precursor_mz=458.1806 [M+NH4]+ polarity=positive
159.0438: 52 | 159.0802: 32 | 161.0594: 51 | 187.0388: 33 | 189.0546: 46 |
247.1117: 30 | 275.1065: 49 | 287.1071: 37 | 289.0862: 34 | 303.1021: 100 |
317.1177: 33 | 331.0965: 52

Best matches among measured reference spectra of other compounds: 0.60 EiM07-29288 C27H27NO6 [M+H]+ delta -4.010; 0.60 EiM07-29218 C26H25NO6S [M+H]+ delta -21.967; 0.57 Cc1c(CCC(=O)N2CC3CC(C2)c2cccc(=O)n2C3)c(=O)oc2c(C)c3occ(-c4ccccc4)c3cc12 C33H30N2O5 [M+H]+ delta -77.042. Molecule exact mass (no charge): 440.1471. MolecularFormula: C24H24O8. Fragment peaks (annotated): 331.0965 C21H15O4+, 303.1021 C20H15O3+, 275.1065 C19H15O2+, 161.0594 C10H9O2+, 159.0438 C10H7O2+. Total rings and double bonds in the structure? 13. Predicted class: Phenylpropanoids and polyketides > Depsides and depsidones. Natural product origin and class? Polyketides > Aromatic polyketides. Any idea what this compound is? Auranticin A. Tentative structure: CC=C(C)c1cc(OC)c(C)c2c1Oc1c(CO)c(O)cc(C(C)=CC(=O)O)c1C(=O)O2. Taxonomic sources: Pycnidiophora aurantiaca. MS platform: Orbitrap ID-X. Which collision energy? NCE 60.
